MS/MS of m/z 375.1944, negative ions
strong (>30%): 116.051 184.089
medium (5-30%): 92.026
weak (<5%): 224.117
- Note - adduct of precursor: [M-H]-
- Formulas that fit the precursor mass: C21H24N6O (+1.4 ppm), C18H30F2N2O2S (+5.5 ppm), C20H31F3OS (-8.2 ppm); 60 CHNOPSFCl formulas within 10 ppm
- Which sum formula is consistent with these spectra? C21H24N6O
- Substructures: lactam, benzene ring, pyrazole, pyrimidine
- Annotated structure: CCn1cc(C2NC(=O)CCC2Nc2ccnc(Cc3ccccc3)n2)cn1
- Assigned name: (5R,6S)-5-[(2-benzylpyrimidin-4-yl)amino]-6-(1-ethyl-1H-pyrazol-4-yl)piperidin-2-one
- Instrument: Bruker timsTOF Pro 2
- Energy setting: 60 eV
- Collision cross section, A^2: 190.8
